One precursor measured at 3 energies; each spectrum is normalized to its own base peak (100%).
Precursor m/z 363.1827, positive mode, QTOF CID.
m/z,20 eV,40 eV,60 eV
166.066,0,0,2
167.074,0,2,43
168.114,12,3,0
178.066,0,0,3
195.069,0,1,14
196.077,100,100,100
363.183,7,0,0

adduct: [M+H]+
fragments: 196.077 C13H10NO+; 168.114 C8H14N3O+; 167.074 C12H9N+
formula: C21H22N4O2
smiles: O=C(c1ccccc1Nc1ccccc1)N1CCOC(Cn2cccn2)C1
